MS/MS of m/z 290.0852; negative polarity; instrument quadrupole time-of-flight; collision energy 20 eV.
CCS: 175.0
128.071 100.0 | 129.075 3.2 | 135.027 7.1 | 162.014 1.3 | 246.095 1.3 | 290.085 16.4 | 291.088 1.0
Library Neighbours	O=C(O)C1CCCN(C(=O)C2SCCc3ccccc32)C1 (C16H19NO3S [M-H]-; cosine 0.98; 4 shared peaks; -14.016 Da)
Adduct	[M-H]-
Neutral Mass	291.0929
Formula	C15H17NO3S
Fragments	135.027 C8H7S-; 128.071 C6H10NO2-
Smiles	c1cccc2c1C(C(=O)N1CCC(C(=O)O)CC1)CS2
